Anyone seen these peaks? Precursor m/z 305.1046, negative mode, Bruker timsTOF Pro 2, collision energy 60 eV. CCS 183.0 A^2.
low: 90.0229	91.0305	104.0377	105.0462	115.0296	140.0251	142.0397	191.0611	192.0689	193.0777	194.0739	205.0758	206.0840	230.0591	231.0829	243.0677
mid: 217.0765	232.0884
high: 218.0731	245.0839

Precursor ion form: [M-H]-
What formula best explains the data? C17H14N4O2
Which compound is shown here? 4-[2-(1-methyl-1H-pyrazol-4-yl)ethenyl]-2-phenylpyrimidine-5-carboxylic acid
Canonical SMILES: Cn1cc(C=Cc2nc(-c3ccccc3)ncc2C(=O)O)cn1
